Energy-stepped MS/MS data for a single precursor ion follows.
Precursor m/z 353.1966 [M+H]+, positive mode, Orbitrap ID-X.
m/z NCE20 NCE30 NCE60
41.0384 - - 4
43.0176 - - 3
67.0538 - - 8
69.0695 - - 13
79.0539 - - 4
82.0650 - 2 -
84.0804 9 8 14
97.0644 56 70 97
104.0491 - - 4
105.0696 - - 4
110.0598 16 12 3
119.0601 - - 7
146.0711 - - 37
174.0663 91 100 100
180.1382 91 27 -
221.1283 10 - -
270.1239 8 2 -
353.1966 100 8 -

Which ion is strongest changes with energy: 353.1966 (C20H25N4O2+) at the low end, 174.0663 (C9H8N3O+) at the high end.
Formula: C20H24N4O2
Name: 2-{[1-(2,2-dimethylcyclopropanecarbonyl)piperidin-4-yl]oxy}-5-(pyridin-4-yl)pyrimidine
Smiles: CC1(C)CC1C(=O)N1CCC(Oc2ncc(-c3ccncc3)cn2)CC1
